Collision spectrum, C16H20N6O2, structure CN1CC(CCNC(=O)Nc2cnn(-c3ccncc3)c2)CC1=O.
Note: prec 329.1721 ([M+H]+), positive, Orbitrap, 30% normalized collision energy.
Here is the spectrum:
Dominant (>30%):
161.0822 [C8H9N4+], 169.0972 [C8H13N2O2+], 187.0615 [C9H7N4O+]
Intermediate (5-30%):
112.0756 [C6H10NO+], 126.0913 [C7H12NO+], 143.1179 [C7H15N2O+], 329.1720 [C16H21N6O2+]
